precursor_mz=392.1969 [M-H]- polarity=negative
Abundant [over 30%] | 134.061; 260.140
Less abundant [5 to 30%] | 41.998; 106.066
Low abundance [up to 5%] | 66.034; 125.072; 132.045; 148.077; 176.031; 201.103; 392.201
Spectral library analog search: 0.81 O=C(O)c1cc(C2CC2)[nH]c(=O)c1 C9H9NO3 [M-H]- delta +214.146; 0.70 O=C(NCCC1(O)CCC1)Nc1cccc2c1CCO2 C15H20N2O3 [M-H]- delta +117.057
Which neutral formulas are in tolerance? C23H27N3O3 (-2.7 ppm), C15H29ClFN7O2 (-3.4 ppm), C17H32ClF4NO2 (-4.1 ppm), C16H27N9OS (-4.5 ppm), C11H24F5N9O (+4.5 ppm); 31 CHNOPSFCl formulas within 5 ppm
Proposed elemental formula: C23H27N3O3
Structure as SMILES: O=C(NC1CCN(C(=O)CCc2ccccc2)CC1)c1cc(C2CC2)[nH]c(=O)c1
Instrument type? Orbitrap ID-X
CE: NCE 45
